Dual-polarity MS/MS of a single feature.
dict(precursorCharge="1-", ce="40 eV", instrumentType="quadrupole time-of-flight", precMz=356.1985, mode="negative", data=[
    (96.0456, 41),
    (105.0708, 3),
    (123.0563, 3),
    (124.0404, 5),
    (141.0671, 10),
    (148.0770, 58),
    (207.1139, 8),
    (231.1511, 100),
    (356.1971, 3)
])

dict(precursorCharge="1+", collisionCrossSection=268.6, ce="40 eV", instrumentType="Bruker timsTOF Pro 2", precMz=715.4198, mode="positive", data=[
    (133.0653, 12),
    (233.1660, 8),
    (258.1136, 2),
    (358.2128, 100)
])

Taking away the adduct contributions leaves 357.2058 from 356.1985 as [M-H]-, 357.2063 from 715.4198 as [2M+H]+.
Formula: C20H27N3O3
Fragments: from the [M-H]- precursor, 231.1511 C14H19N2O-; 207.1139 C11H15N2O2-; 148.0770 C9H10NO-; 141.0671 C6H9N2O2-; 96.0456 C5H6NO-
Name: 4-ethyl-N-[(3S)-1-[(2R)-6-oxopiperidine-2-carbonyl]piperidin-3-yl]benzamide
Smiles: CCc1ccc(C(=O)NC2CCCN(C(=O)C3CCCC(=O)N3)C2)cc1
